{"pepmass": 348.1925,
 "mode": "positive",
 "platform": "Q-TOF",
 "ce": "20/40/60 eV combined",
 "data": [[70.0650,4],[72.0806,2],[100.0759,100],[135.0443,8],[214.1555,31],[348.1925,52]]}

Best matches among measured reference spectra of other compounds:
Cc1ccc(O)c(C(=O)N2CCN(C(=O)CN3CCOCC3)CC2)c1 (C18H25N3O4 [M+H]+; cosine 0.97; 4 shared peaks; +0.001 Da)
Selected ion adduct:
[M+H]+
Possible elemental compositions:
C18H25N3O4 (+2.1 ppm), C15H29N3O4S (-7.6 ppm), C13H23F2N7O2 (-8.4 ppm); 35 CHNOPSFCl formulas within 10 ppm
What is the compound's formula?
C18H25N3O4
Count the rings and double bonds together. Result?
8
Suggested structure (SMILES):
Cc1ccc(C(=O)N2CCN(C(=O)CN3CCOCC3)CC2)c(O)c1
